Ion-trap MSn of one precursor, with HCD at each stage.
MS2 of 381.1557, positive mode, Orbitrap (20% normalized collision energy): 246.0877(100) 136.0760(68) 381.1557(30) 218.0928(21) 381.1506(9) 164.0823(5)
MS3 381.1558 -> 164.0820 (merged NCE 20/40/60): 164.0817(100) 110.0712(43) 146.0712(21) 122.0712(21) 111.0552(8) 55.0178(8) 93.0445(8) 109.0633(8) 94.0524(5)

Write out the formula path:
C20H21N4O4+ -(C12H11NO3)-> C8H10N3O+
Question: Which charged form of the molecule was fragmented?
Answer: [M+H]+
Question: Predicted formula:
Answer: C20H20N4O4
Question: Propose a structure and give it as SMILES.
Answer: COc1ccccc1N1CC(C(=O)N2CCC(=O)Nc3ccncc32)CC1=O
